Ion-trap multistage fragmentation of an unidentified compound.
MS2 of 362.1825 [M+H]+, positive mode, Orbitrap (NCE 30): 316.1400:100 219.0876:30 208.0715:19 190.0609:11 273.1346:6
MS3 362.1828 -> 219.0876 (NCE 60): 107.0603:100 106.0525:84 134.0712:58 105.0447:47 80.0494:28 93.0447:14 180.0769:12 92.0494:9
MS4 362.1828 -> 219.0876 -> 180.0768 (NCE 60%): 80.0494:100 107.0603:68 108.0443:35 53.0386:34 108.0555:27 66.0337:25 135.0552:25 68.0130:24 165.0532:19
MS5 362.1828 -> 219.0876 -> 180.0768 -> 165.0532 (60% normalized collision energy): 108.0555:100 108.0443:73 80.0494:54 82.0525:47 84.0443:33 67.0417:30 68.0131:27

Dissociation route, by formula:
C17H24N5O4+ -(C7H13NO2)-> C10H11N4O2+ -(C2HN)-> C8H10N3O2+ -(CH3)-> C7H7N3O2+
{"formula": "C17H23N5O4", "smiles": "CCOC(=O)NC1CCN(C(=O)c2cc(C)nc3c2c(=O)[nH]n3C)CC1"}
